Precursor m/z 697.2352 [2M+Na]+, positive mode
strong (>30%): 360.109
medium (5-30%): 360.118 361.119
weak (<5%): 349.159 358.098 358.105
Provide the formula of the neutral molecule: C19H16FN3O2. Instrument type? Bruker timsTOF Pro 2. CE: 20 eV.
